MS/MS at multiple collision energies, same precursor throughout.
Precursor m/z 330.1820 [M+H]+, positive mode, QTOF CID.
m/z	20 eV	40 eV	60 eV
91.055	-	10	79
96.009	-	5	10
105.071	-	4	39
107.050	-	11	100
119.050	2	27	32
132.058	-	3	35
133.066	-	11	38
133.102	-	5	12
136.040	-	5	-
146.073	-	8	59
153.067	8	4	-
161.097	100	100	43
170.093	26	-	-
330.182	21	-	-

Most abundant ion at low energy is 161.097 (C11H13O+); at high energy it is 107.050 (C7H7O+).
Q: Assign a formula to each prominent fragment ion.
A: 170.093 C7H12N3O2+; 161.097 C11H13O+; 146.073 C8H8N3+; 133.102 C10H13+; 133.066 C9H9O+; 132.058 C7H6N3+; 119.050 C8H7O+; 107.050 C7H7O+
Q: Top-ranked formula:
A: C18H23N3O3
Q: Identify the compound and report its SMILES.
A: CC1(C)CC(NC(=O)c2conc2C(C)(C)N)c2ccccc2O1
